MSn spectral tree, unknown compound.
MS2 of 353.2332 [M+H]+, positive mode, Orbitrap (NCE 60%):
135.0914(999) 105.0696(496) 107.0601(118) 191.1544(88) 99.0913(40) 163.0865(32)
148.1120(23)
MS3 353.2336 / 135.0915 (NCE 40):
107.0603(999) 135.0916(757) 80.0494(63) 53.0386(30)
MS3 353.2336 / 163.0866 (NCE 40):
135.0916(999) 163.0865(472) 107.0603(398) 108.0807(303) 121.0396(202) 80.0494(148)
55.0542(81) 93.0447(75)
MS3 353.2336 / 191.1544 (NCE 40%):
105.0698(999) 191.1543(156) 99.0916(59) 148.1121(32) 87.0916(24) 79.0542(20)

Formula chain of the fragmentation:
C21H29N4O+, minus C13H18N2O gives C8H11N2+
C21H29N4O+, minus C12H18N2 gives C9H11N2O+
C21H29N4O+, minus C9H10N2O gives C12H19N2+
formula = C21H28N4O
smiles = O=C(Cc1cnn2c1CCCC2)N1CCN(CCc2ccccc2)CC1
